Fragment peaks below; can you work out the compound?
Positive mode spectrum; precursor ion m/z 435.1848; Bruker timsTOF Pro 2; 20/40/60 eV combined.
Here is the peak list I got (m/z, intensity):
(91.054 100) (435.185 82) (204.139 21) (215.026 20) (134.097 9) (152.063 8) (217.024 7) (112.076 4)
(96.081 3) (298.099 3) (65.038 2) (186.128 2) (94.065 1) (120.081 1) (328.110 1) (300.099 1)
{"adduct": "[M+H]+", "formula": "C26H27ClN2O2", "smiles": "C(c1ccccc1)N1CCC(NC(=O)c2cc(-c3ccccc3)ccc2Cl)C(CO)C1"}
